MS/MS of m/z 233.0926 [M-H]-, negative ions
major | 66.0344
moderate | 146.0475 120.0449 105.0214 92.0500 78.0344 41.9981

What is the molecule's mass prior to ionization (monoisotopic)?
234.1004
Possible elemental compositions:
C7H15ClN6O (+1.2 ppm), C10H16F2N2S (-1.5 ppm), C6H15N6O2P (+2.0 ppm), C12H14N2O3 (-2.4 ppm); 5 CHNOPSFCl formulas within 5 ppm
Identify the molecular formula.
C12H14N2O3
Determine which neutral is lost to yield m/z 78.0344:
C7H9NO3
Notes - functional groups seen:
carboxylic acid; amide; pyridine
Structure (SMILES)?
CC1(NC(=O)c2cccc(C(=O)O)n2)CCC1
Instrument:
Orbitrap ID-X
CE:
NCE 60
